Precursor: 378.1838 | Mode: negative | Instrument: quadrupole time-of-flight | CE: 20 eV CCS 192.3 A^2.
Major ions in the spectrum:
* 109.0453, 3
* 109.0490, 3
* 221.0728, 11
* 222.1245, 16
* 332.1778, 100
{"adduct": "[M+HCOO]-", "formula": "C18H24FN3O2", "smiles": "CC1(C)C2CN(C(=O)NCCNC(=O)Cc3cccc(F)c3)CC21"}
